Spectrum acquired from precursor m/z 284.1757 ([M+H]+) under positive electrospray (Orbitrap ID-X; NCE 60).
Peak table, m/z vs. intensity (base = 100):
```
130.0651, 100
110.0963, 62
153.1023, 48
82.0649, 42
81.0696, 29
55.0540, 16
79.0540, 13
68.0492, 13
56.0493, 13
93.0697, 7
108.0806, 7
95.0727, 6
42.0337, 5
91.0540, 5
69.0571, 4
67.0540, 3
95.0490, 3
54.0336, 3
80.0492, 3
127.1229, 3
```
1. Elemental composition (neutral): C17H21N3O
2. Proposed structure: O=C(Cc1c[nH]c2ccccc12)NC1CN2CCC1CC2
